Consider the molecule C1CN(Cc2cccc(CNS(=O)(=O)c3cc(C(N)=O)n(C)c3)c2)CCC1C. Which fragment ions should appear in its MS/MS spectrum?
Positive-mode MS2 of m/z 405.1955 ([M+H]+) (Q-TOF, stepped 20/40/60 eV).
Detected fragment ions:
m/z 91.054 intensité 4 "C7H7+"; m/z 98.097 intensité 8 "C6H12N+"; m/z 105.070 intensité 11 "C8H9+"; m/z 118.065 intensité 10 "C8H8N+"; m/z 120.081 intensité 16 "C8H10N+"; m/z 156.081 intensité 4 "C11H10N+"; m/z 167.073 intensité 4; m/z 168.081 intensité 6; m/z 170.096 intensité 5 "C12H12N+"; m/z 182.094 intensité 7; m/z 197.108 intensité 13; m/z 225.103 intensité 10; m/z 261.070 intensité 5 "C13H13N2O2S+"; m/z 277.064 intensité 12 "C13H13N2O3S+"; m/z 306.091 intensité 17 "C14H16N3O3S+"; m/z 405.196 intensité 100 "C20H29N4O3S+"
